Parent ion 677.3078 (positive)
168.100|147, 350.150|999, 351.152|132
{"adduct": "[2M+Na]+", "formula": "C15H22FN3O4", "precursor_ion": "C30H44F2N6NaO8+", "fragments": "168.100 C7H15NNaO2+", "smiles": "C1C(OC)CN(C(=O)NCc2nccc(OC)c2F)C1(C)CO", "name": "N-[(3-fluoro-4-methoxypyridin-2-yl)methyl]-2-(hydroxymethyl)-4-methoxy-2-methylpyrrolidine-1-carboxamide", "instrument": "Bruker timsTOF Pro 2", "collision_energy": "40 eV", "ccs": "249.0"}
